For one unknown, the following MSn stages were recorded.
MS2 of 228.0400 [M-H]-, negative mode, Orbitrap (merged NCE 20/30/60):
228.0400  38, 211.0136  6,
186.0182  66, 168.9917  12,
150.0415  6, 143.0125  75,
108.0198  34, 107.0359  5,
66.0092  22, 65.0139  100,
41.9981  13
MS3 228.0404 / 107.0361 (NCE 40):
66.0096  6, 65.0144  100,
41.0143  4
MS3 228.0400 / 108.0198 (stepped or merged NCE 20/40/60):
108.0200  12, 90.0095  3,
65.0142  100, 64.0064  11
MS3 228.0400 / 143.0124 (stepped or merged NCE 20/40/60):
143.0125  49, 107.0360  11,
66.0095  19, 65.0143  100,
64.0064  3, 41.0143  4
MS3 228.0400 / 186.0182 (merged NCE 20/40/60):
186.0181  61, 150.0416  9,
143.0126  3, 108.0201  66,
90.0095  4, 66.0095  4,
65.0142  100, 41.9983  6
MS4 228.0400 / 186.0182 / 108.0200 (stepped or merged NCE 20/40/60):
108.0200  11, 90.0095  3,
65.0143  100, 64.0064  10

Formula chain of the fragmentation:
C6H7ClN7O-, minus C2H4ClN3O gives C4H3N4-
C6H7ClN7O-, minus C2H3N3O gives C4H4ClN4-
C6H7ClN7O-, minus CH2N2 gives C5H5ClN5O-
Neutral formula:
C6H8ClN7O
Assigned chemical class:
Organoheterocyclic compounds > Diazines > Pyrazines
Candidate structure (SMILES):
NC(N)=NC(=O)c1nc(Cl)c(N)nc1N
Compound:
Amiloride
